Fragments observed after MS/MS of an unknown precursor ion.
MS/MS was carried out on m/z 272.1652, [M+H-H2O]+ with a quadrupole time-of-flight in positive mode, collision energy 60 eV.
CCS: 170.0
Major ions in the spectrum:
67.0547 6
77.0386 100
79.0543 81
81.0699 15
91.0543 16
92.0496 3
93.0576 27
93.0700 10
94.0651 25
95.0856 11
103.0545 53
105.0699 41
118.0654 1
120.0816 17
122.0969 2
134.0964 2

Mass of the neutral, [M+H-H2O]+ basis: 272.1652 + 17.0033 = 289.1685 Da
Formula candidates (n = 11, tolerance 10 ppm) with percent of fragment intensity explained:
C10H23N7OS 0.0 ppm, 100%
C14H24FNO4 -1.6 ppm, 87%
C17H23NO3 +2.4 ppm, 100%
C11H24N5O2P +6.0 ppm, 100%
C10H20FN7O2 +7.7 ppm, 100%
Candidate C17H23NO3 preferred (+2.4 ppm, RDBE 7); candidates such as C10H23N7OS achieve the same coverage only with more heteroatom kinds.
Identify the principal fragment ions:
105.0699 C8H9+, loss of C9H13NO2
103.0545 C8H7+, loss of C9H15NO2
93.0576 C6H7N+, loss of C11H15O2
79.0543 C6H7+, loss of C11H15NO2
77.0386 C6H5+, loss of C11H17NO2; phenyl
Observed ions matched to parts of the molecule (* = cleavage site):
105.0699 *c1cccc(CC)c1
103.0545 *c1cccc(CC)c1
93.0576 *Nc1cccc(*)c1
77.0386 *c1cccc(*)c1
Top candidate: 1-{[(3-ethylphenyl)carbamoyl]methyl}cyclohexane-1-carboxylic acid, C17H23NO3, SMILES CCc1cccc(NC(=O)CC2(C(=O)O)CCCCC2)c1
